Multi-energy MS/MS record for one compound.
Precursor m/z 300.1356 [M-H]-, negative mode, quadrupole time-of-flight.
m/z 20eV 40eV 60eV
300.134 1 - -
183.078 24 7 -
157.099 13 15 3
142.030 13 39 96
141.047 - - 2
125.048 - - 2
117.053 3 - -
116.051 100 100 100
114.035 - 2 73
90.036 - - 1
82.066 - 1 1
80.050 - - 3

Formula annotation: C16H19N3O3. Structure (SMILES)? C1CN(C(=O)Cc2ccc(C#N)cc2)C(COC)(C(N)=O)C1. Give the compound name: 1-[2-(4-cyanophenyl)acetyl]-2-(methoxymethyl)pyrrolidine-2-carboxamide.
